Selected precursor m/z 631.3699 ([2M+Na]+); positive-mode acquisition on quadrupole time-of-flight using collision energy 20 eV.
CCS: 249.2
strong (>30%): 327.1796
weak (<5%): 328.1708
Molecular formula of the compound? C16H24N4O2. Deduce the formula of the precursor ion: C32H48N8NaO4+. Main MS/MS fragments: 327.1796 C16H24N4NaO2+.
